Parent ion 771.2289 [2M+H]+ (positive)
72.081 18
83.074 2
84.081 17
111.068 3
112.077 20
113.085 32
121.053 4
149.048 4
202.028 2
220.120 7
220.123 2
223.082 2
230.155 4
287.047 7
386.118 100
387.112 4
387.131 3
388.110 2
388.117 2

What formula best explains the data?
C19H19N3O4S
2D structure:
N#Cc1cccc(S(=O)(=O)Nc2cccc(OCC(=O)N3CCCC3)c2)c1
What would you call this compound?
3-cyano-N-{3-[2-oxo-2-(pyrrolidin-1-yl)ethoxy]phenyl}benzene-1-sulfonamide
Instrument:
Bruker timsTOF Pro 2
CE:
60 eV
Collision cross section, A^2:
260.8
